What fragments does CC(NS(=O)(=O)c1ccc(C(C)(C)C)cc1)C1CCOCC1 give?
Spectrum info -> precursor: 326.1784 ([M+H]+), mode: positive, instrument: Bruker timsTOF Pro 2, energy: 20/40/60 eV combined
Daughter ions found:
m/z (Th);I
67.0548;0.12
69.0700;0.17
71.0493;0.05
77.0388;0.06
83.0859;0.08
91.0547;0.29
93.0705;0.11
95.0862;0.90
105.0708;0.34
113.0969;1.00
117.0708;0.06
133.1020;0.58
197.0638;0.88
199.0588;0.05
214.0903;0.83
Collision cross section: 178.2
